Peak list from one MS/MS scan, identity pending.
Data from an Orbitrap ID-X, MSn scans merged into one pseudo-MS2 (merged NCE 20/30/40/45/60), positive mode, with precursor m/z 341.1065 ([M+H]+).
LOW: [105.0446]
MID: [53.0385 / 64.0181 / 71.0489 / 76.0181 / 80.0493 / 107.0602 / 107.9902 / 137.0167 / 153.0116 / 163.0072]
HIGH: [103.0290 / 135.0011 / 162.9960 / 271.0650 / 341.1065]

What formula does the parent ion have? C17H17N4O2S+. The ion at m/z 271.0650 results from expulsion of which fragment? C4H6O. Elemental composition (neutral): C17H16N4O2S. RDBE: 12. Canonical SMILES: CCCC(=O)Nc1ccc(NC(=O)c2ccc3nsnc3c2)cc1.
